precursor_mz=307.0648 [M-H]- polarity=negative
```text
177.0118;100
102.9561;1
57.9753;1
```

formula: C16H12N4OS
smiles: c1(=O)nc(SCc2nc3ccccc3[nH]2)[nH]c2ccccc12
instrument: Orbitrap ID-X
collision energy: NCE 30
